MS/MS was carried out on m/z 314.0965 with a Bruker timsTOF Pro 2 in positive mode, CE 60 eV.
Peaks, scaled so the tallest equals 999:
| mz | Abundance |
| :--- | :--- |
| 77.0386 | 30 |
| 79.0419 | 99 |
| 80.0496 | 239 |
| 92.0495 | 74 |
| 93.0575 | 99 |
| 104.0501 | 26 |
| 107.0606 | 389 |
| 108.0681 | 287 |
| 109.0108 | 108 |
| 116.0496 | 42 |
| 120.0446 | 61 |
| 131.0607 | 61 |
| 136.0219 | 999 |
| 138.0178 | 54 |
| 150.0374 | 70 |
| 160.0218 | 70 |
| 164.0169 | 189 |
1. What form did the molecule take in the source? [M+H]+
2. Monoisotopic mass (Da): 313.0885
3. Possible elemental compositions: C11H18F2NO5P (+0.5 ppm), C10H21Cl2N5S (-0.8 ppm), C16H15N3O2S (+2.3 ppm), C8H19N5O4S2 (+4.4 ppm), C9H12FN9OS (+7.2 ppm); 52 CHNOPSFCl formulas within 10 ppm
4. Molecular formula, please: C16H15N3O2S
5. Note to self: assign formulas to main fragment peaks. 164.0169 C8H6NOS+, 136.0219 C7H6NS+, 109.0108 C6H5S+, 108.0681 C6H8N2+, 107.0606 C6H7N2+, 93.0575 C6H7N+, 80.0496 C5H6N+, 79.0419 C5H5N+
6. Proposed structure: O=C(CC1Sc2ccccc2NC1=O)NCc1ccncc1
7. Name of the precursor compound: 2-(3-oxo-3,4-dihydro-2H-1,4-benzothiazin-2-yl)-N-[(pyridin-4-yl)methyl]acetamide
